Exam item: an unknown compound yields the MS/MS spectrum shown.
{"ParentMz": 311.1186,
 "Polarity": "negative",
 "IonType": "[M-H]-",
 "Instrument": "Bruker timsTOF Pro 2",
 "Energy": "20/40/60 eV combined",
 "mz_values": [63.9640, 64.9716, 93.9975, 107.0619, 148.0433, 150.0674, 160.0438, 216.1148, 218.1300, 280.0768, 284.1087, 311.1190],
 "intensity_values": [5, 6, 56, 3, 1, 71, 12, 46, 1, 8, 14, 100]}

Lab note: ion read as [M-H]-, so M = 311.1186 + 1.0073 = 312.1259 Da.
41 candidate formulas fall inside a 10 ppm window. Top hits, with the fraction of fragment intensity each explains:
C11H14F2N8O 0.0 ppm, 95%
C13H20N4O3S +0.8 ppm, 100%
C13H18ClFN6 -2.2 ppm, 95%
C8H15F3N8O2 -3.6 ppm, 95%
C11H25N2O4PS -4.4 ppm, 100%
Equal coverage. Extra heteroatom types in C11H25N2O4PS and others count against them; C13H20N4O3S stands (+0.8 ppm, RDBE 6).
Formulas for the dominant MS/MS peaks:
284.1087 C12H18N3O3S-, loss of hydrogen cyanide (CHN)
280.0768 C12H14N3O3S-, loss of methylamine (CH5N)
216.1148 C12H14N3O-, loss of CH5NO2S
160.0438 C6H10NO2S-, loss of C7H9N3O
150.0674 C7H8N3O-, loss of C6H11NO2S
93.9975 CH4NO2S-, loss of C12H15N3O
64.9716 HO2S-, loss of C13H18N4O
63.9640 O2S-, loss of C13H19N4O
Portions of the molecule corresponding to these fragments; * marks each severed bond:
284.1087 *S(=O)(=O)C1CCCN(C(=O)c2n[nH]c3c2CCC3)C1
280.0768 *S(=O)(=O)C1CCCN(C(=O)c2n[nH]c3c2CCC3)C1
216.1148 *C1CCCN(C(=O)c2n[nH]c3c2CCC3)C1
160.0438 *CCCC(C*)S(=O)(=O)NC
ID: CNS(=O)(=O)C1CCCN(C(=O)c2n[nH]c3c2CCC3)C1  FORMULA: C13H20N4O3S
